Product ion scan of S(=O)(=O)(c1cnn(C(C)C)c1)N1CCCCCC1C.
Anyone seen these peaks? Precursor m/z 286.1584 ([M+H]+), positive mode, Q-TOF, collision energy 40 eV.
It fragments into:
83.0245,4
98.0971,3
112.1126,12
130.9916,100
173.0385,23
244.1120,5
